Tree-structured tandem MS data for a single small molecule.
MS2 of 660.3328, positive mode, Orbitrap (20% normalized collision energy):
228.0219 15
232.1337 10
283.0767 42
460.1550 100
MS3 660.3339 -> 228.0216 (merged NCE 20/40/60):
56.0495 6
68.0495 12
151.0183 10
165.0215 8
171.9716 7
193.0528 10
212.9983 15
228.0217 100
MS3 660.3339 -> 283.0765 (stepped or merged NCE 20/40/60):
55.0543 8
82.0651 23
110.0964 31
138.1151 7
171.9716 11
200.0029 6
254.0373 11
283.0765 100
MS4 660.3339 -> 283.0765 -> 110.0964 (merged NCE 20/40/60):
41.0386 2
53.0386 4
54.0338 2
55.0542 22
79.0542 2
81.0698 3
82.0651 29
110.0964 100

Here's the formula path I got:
C36H52Cl2N3O4+ -(C22H35NO4)-> C14H17Cl2N2+ -(C7H5Cl2N)-> C7H12N+
1. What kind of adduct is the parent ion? [M+H]+
2. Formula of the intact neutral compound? C36H51Cl2N3O4
3. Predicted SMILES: CCCCCCCCCCCC(=O)OCN1C(=O)CCc2ccc(OCCCCN3CCN(c4cccc(Cl)c4Cl)CC3)cc21
4. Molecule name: Aripiprazole lauroxil
